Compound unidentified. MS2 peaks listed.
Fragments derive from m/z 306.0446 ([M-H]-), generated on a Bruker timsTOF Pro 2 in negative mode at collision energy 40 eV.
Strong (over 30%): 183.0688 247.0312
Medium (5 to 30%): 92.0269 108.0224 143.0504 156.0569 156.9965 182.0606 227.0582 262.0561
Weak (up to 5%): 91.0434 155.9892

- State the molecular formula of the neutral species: C14H13NO5S
- Give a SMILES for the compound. COc1ccc(S(=O)(=O)Nc2ccc(C(=O)O)cc2)cc1
- Any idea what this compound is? 4-(4-methoxybenzenesulfonamido)benzoic acid
